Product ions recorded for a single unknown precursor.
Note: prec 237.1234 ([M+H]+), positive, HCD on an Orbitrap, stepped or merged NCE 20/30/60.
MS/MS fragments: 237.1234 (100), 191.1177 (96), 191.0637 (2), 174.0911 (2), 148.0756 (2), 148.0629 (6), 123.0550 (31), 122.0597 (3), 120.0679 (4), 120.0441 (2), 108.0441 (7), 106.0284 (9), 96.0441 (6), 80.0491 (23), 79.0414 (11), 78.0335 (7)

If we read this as [M+H]+, the neutral should be 237.1234 - 1.0073 = 236.1161 Da.
Accurate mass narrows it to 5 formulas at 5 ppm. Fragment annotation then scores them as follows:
C12H16N2O3 +0.1 ppm, 99%
C10H18F2N2S +1.0 ppm, 16%
C7H17ClN6O +3.8 ppm, 4%
C6H17N6O2P +4.5 ppm, 28%
Final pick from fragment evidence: C12H16N2O3, at +0.1 ppm, RDBE 6.
Subformula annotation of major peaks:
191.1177 C11H15N2O+, loss of formic acid (or H2O + CO) (CH2O2)
123.0550 C6H7N2O+, loss of C6H10O2
106.0284 C6H4NO+, loss of C6H13NO2
80.0491 C5H6N+, loss of C7H11NO3
79.0414 C5H5N+, loss of C7H12NO3
Fragment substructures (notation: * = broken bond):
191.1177 *C(C)(NC(=O)c1cccnc1)C(C)C
123.0550 *NC(=O)c1cccnc1
106.0284 *C(=O)c1cccnc1
80.0491 *c1cccnc1
The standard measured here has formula C12H16N2O3 and structure CC(C)C(C)(NC(=O)c1cccnc1)C(=O)O.
